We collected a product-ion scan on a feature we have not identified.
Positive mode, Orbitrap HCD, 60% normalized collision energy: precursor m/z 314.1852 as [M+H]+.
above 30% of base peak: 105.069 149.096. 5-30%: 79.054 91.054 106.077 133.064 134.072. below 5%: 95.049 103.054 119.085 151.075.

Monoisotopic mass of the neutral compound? 313.1790. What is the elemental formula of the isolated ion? C18H24N3O2+. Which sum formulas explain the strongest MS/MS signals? 149.096 C10H13O+, 105.069 C8H9+, 91.054 C7H7+. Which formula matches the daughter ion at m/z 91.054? C7H7+. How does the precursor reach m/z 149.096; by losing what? C8H11N3O. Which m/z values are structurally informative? 91.054 = benzyl/tropylium. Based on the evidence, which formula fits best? C18H23N3O2. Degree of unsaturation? 9. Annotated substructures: amide, methoxy, benzene ring, pyrazole. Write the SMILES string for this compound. COc1c(C)cc(CN(C)C(=O)c2n[nH]c3c2CCC3)cc1C.
